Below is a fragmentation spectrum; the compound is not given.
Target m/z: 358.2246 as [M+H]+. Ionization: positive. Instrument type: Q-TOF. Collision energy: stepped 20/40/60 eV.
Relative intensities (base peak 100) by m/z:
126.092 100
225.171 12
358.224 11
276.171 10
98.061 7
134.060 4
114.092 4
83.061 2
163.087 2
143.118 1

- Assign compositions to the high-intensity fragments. 276.171 C15H22N3O2+, 225.171 C11H21N4O+, 134.060 C8H8NO+, 126.092 C7H12NO+, 114.092 C6H12NO+, 98.061 C5H8NO+
- Calculated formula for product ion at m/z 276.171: C15H22N3O2+
- Deduce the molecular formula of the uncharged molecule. C19H27N5O2
- Present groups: amide; tertiary amine; pyridine; morpholine; imidazole
- Assigned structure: CCN1CCOC(CNC(=O)Cc2ccncc2C)C1c1nccn1C
